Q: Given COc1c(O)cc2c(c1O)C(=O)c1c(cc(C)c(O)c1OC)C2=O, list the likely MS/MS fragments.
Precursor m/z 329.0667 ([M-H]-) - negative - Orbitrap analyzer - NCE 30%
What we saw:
271.0236 | 2 "C14H7O6-"
285.0391 | 9 "C15H9O6-"
299.0184 | 51 "C15H7O7-"
314.0417 | 100 "C16H10O7-"
329.0651 | 10 "C17H13O7-"
